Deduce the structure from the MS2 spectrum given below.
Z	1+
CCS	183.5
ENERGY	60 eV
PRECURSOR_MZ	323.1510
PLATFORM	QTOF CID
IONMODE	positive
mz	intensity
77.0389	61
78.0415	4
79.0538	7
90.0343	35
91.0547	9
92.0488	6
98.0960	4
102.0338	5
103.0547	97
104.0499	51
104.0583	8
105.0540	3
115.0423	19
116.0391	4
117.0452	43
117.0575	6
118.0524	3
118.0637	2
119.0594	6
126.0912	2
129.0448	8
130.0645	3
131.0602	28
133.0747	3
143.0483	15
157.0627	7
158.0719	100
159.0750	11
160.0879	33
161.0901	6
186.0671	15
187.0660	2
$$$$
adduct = [M+H]+
formula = C18H18N4O2
smiles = Cn1cnc(-c2ccc(C(=O)NC(CO)c3ccccc3)cc2)n1
